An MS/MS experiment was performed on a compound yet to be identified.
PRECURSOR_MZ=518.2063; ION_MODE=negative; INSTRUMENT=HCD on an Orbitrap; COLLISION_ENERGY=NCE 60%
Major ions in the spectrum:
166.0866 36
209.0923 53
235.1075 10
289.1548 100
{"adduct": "[M+Cl]-", "formula": "C26H33N3O6", "smiles": "CCOC(=O)c1c(C)[nH]c(C(=O)N2CCC(C(C)C(=O)NCc3ccc4c(c3)OCO4)CC2)c1C"}
